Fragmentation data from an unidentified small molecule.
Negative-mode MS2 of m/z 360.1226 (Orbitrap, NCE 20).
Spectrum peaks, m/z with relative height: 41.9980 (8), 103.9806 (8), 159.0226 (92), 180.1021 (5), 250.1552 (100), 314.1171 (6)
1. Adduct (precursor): [M+HCOO]-
2. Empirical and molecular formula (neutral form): C13H21N3O4S
3. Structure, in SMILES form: CC1CCC(O)(c2nc(CS(=O)(=O)NC3CC3)no2)CC1
